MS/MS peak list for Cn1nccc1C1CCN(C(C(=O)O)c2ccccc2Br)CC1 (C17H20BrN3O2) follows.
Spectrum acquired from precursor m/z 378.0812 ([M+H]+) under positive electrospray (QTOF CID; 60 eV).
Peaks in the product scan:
S [above 30% of base peak] at m/z 134.0367.
M [5-30%] at m/z 78.0471 [C6H6+]; 84.0809 [C5H10N+]; 106.0416; 109.0770 [C6H9N2+]; 168.9651 [C7H6Br+].
W [below 5%] at m/z 77.0395 [C6H5+]; 156.9656 [C6H6Br+]; 166.1342 [C9H16N3+].
CCS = 181.7
